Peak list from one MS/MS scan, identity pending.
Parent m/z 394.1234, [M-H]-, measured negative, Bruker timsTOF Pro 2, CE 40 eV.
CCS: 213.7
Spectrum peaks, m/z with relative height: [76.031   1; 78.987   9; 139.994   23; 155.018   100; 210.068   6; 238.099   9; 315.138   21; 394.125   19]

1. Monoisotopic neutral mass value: 395.1304
2. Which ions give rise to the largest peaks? 315.138 C20H17N3O-, 238.099 C14H12N3O-, 210.068 C12H8N3O-, 155.018 C7H7O2S-, 78.987 CH3O2S-
3. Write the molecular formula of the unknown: C21H21N3O3S
4. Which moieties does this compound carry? amide, benzene ring, imidazole
5. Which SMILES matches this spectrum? CS(=O)(=O)c1ccc(C(=O)Nc2ccc(-c3cn4c(n3)CCCC4)cc2)cc1
6. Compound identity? N-(4-{5H,6H,7H,8H-imidazo[1,2-a]pyridin-2-yl}phenyl)-4-methanesulfonylbenzamide
